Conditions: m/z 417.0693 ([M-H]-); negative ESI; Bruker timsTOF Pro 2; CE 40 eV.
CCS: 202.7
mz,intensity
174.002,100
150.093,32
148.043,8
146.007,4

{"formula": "C18H18N4O4S2", "fragments": "148.043 C5H10NO2S-; 146.007 C8H4NS-", "smiles": "O=C(Nc1ccc(-c2csnn2)cc1)c1ccc(S(=O)(=O)N2CCCCC2)o1"}
